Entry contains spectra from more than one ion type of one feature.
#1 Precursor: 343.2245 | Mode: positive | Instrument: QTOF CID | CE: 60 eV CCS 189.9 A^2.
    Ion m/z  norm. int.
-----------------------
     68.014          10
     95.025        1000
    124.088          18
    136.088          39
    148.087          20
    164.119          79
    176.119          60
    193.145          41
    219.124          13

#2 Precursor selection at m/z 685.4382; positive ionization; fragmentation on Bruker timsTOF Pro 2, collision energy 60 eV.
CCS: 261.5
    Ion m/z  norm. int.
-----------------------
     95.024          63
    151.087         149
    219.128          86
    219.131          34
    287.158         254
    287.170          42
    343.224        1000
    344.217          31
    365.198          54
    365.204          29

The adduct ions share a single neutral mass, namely 342.2172 from 343.2245 as [M+H]+; 342.2155 from 685.4382 as [2M+H]+.
Candidate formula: C18H26N6O
Write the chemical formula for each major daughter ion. from the [M+H]+ precursor, 193.145 C10H17N4+, 176.119 C10H14N3+, 164.119 C9H14N3+, 136.088 C7H10N3+, 95.025 C4H3N2O+
Structure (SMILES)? CC(C)(C)n1cc(C(=O)N2CCCC(c3nnc4n3CCC4)C2)cn1
